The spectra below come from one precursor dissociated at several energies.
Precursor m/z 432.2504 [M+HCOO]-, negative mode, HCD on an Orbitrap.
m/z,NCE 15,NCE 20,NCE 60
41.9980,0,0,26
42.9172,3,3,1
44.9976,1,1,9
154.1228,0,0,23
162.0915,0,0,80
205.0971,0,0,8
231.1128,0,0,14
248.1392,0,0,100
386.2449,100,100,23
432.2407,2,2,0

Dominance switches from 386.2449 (C22H32N3O3-) to 248.1392 (C13H18N3O2-) across the collision energy range.
Question: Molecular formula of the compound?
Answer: C22H33N3O3
Question: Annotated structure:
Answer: CC(C)C(=O)Nc1ccc(C(=O)NCCNC(=O)CCC2CCCCC2)cc1
